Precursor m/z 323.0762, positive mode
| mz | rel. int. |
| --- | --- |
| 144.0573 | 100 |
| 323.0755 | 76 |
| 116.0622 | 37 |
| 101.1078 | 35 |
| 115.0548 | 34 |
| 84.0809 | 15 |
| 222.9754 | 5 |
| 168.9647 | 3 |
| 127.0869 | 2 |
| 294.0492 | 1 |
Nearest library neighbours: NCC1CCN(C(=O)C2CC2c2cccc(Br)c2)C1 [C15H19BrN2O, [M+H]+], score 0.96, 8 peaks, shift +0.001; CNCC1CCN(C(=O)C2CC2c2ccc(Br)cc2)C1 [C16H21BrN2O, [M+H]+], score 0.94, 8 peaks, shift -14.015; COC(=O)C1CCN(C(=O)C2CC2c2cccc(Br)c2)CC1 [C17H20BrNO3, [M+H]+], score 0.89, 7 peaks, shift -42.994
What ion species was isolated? [M+H]+
What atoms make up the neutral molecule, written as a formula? C15H19BrN2O
Annotate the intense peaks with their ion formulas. 144.0573 C10H8O+; 116.0622 C9H8+; 115.0548 C9H7+; 101.1078 C5H13N2+; 84.0809 C5H10N+
Which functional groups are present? amide, primary amine, benzene ring, pyrrolidine, aryl bromide
Proper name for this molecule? 1-{1-[2-(4-bromophenyl)cyclopropanecarbonyl]pyrrolidin-3-yl}methanamine
Proposed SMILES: NCC1CCN(C(=O)C2CC2c2ccc(Br)cc2)C1
Instrument: Bruker timsTOF Pro 2
CE: 20/40/60 eV combined
CCS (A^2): 176.8
